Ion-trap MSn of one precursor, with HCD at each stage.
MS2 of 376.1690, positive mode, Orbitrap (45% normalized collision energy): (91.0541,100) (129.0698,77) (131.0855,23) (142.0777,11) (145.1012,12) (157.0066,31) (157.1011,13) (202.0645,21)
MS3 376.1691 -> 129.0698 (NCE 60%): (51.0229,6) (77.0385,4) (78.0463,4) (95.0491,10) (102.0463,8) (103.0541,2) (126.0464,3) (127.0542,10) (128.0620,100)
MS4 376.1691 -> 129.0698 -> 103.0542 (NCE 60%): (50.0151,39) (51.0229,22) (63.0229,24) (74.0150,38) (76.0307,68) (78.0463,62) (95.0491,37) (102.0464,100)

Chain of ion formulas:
C19H26N3O3S+ -(C9H17N3O3S)-> C10H9+ -(C2H2)-> C8H7+
{"adduct": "[M+H]+", "formula": "C19H25N3O3S", "smiles": "CN(C)S(=O)(=O)c1ccc(NCC2(c3ccccc3)CCOCC2)nc1"}
